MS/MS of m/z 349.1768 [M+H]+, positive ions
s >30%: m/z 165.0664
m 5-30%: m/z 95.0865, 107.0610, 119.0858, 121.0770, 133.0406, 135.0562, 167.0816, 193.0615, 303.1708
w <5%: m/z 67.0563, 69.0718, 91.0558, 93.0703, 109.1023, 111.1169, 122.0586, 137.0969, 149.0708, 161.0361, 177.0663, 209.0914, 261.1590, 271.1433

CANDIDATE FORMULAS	C18H24N2O5 (+2.9 ppm), C11H21FN8O4 (+7.3 ppm), C18H27ClF2O2 (+7.9 ppm), C15H26ClFN4O2 (-9.5 ppm); 51 CHNOPSFCl formulas within 10 ppm
FORMULA	C18H24N2O5
PRECURSOR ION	C18H25N2O5+
FRAGMENTS	165.0664 C8H9N2O2+, 135.0562 C7H7N2O+, 95.0865 C7H11+
SMILES	COC(=O)Nc1ccc(NC(=O)CC2(C(=O)O)CCCCCC2)cc1
NAME	1-[({4-[(methoxycarbonyl)amino]phenyl}carbamoyl)methyl]cycloheptane-1-carboxylic acid
INSTRUMENT	Bruker timsTOF Pro 2
COLLISION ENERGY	40 eV
CCS	269.9
